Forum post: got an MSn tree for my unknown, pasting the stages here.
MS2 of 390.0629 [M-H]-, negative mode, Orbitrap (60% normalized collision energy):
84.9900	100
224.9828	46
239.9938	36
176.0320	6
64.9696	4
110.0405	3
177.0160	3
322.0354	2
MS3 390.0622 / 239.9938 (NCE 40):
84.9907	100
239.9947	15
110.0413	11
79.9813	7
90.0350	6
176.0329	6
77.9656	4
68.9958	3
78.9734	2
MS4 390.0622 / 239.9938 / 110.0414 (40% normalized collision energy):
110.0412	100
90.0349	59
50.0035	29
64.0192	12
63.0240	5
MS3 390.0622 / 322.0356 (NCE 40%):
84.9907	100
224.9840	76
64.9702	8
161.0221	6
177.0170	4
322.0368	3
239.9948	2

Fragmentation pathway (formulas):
C16H15F3NO5S-, minus CH5FO2 gives C15H10F2NO3S-
Question: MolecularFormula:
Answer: C16H16F3NO5S
Question: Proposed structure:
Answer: O=S(=O)(NCC(O)(c1ccco1)C1CC1)c1ccc(OC(F)(F)F)cc1
